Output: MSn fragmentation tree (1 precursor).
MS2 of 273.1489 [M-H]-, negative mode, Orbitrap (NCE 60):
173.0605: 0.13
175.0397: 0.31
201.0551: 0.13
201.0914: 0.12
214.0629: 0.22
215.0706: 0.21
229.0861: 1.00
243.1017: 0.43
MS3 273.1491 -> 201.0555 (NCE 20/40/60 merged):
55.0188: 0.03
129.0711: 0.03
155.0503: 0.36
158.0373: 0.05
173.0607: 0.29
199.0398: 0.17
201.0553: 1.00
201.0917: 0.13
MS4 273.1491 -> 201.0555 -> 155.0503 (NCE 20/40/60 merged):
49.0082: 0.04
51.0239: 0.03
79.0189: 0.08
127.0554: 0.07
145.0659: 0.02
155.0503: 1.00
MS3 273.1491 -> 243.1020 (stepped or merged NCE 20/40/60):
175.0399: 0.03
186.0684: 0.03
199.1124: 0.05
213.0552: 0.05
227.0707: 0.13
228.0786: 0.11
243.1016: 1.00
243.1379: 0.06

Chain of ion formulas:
C17H21O3- -(C5H12)-> C12H9O3- -(CH2O2)-> C11H7O-
C17H21O3- -(C2H6)-> C15H15O3-
FORMULA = C17H22O3
CLASS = Carbonyl compounds
SMILES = CCC(C)C=C(C)C=Cc1cc(O)c(C)c(O)c1C=O
